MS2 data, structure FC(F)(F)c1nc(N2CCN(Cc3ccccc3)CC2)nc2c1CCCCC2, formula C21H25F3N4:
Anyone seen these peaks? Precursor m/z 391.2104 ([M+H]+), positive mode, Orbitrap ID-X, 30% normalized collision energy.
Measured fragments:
391.2101 100
258.1215 45
91.0540 42
299.1481 28
286.1529 6
134.0963 4
81.0333 3
348.1679 3
